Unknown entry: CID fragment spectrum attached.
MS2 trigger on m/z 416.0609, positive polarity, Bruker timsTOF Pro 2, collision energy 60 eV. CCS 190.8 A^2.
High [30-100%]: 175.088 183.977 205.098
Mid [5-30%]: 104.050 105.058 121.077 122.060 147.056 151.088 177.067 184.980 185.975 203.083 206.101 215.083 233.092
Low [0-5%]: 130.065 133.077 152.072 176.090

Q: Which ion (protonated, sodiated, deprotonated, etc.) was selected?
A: [M+H]+
Q: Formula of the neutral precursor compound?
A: C19H18BrN3O3
Q: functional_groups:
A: amide; lactam; benzene ring; pyridine; aryl bromide
Q: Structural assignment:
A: O=C(Nc1cnc2c(c1)COCC2)C1CC(=O)N(c2ccccc2Br)C1
Q: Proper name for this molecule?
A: 1-(2-bromophenyl)-5-oxo-N-{5H,7H,8H-pyrano[4,3-b]pyridin-3-yl}pyrrolidine-3-carboxamide
